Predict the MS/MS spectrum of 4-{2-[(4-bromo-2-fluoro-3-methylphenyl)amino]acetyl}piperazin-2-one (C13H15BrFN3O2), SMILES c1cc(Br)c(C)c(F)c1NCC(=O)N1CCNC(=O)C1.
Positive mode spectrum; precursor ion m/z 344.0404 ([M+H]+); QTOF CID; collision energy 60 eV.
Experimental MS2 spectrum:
> 30 %:
215.982 [C8H8BrFN+]; 136.056 [C8H7FN+]; 90.047; 168.963 [C7H6Br+]
5–30 %:
117.059; 116.049 [C8H6N+]; 89.040
